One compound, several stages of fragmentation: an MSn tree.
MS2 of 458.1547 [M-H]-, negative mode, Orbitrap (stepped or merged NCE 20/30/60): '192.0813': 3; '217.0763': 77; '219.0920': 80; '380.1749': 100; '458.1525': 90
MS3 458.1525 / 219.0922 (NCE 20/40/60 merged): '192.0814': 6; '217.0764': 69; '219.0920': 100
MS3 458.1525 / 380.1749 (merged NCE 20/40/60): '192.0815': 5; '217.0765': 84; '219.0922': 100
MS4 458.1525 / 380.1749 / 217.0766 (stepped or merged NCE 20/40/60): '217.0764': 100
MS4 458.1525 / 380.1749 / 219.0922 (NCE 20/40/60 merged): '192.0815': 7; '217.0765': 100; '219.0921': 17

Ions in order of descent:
C26H24N3O3S-, minus C11H13NO3S gives C15H11N2-
C26H24N3O3S-, minus CH2O2S gives C25H22N3O-, minus C10H13NO gives C15H9N2-
C26H24N3O3S-, minus CH2O2S gives C25H22N3O-, minus C10H11NO gives C15H11N2-
FORMULA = C26H25N3O3S
CLASS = Quinolines and derivatives / Phenylquinolines
SMILES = CCC(NC(=O)c1c(NS(C)(=O)=O)c(-c2ccccc2)nc2ccccc12)c1ccccc1
NAME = Pavinetant
